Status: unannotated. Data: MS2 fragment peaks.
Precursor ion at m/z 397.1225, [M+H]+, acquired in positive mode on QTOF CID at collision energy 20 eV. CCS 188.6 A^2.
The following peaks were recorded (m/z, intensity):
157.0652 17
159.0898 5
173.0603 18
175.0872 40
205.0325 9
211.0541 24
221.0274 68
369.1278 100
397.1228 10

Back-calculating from [M+H]+, 397.1225 - 1.0073 yields a neutral mass of 396.1152 Da.
Note: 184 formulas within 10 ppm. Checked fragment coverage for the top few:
C20H18FN4O2P +0.2 ppm, 100%
C14H20N8O2S2 +0.4 ppm, 100%
C16H15F3N6O3 -1.4 ppm, 100%
C19H14F2N6O2 +1.5 ppm, 100%
C21H20N2O4S +2.1 ppm, 100%
Explained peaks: C21H20N2O4S ties C14H20N8O2S2. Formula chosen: C21H20N2O4S (+2.1 ppm, RDBE 13).
Taking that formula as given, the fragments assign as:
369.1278 C20H21N2O3S+, loss of carbon monoxide (CO)
221.0274 C11H9O3S+, loss of C10H12N2O
205.0325 C11H9O2S+, loss of C10H12N2O2
175.0872 C10H11N2O+, loss of C11H10O3S
157.0652 C11H9O+, loss of C10H12N2O3S
This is 4-[(4-methoxynaphthalen-1-yl)sulfonyl]-3-phenylpiperazin-2-one (C21H20N2O4S): O=S(=O)(c1ccc(OC)c2ccccc12)N1CCNC(=O)C1c1ccccc1
